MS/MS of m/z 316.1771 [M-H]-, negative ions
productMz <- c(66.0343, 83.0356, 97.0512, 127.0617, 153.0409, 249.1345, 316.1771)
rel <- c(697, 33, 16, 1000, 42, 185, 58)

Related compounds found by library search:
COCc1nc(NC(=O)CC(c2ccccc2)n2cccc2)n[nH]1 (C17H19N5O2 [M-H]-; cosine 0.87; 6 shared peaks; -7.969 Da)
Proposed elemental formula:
C16H23N5O2
Which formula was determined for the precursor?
C16H22N5O2-
Functional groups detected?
amide, methoxy
Annotation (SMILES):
COCc1nc(NC(=O)CC2(n3cccc3)CCCCC2)n[nH]1
MS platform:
Orbitrap ID-X
Collision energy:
NCE 45%
